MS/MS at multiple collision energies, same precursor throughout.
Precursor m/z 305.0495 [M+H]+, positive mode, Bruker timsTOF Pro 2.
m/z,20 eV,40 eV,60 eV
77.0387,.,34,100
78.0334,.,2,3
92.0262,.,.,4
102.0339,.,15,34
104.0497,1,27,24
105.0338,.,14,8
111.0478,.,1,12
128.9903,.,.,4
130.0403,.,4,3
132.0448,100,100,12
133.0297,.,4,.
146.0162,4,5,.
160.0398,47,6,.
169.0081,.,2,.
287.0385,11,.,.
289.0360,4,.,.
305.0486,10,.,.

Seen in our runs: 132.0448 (C8H6NO+) tops the low-energy scan, 77.0387 (C6H5+) tops the high-energy scan.
1. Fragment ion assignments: 287.0385 C15H9ClFN2O+; 160.0398 C9H6NO2+; 132.0448 C8H6NO+; 111.0478 C6H6FN+; 104.0497 C7H6N+; 102.0339 C7H4N+; 77.0387 C6H5+
2. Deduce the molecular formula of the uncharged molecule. C15H10ClFN2O2
3. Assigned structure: O=C(Cc1noc2ccccc12)Nc1ccc(Cl)c(F)c1
